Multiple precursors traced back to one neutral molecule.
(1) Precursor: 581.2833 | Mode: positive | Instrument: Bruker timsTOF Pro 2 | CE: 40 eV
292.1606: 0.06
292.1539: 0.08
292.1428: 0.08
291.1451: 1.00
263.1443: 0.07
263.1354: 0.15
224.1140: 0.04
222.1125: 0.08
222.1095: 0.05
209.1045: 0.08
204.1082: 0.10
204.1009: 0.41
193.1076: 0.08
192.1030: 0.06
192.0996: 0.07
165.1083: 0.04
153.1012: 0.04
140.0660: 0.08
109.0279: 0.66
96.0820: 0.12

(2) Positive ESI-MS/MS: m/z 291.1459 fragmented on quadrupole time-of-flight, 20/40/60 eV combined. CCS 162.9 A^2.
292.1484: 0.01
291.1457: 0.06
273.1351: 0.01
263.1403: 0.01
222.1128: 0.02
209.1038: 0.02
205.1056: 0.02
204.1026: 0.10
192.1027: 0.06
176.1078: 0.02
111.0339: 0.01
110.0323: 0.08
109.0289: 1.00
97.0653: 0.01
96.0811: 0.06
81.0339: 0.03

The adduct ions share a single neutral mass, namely 290.1380 from 581.2833 as [2M+H]+; 290.1386 from 291.1459 as [M+H]+.
Formula	C14H18N4O3
Fragments	from the [2M+H]+ precursor, 291.1451 C14H19N4O3+; 209.1045 C9H13N4O2+; 204.1009 C12H14NO2+; 109.0279 C6H5O2+; 96.0820 C6H10N+
Smiles	Cc1ccoc1C(=O)N1CCCC(O)(Cn2ccnn2)C1
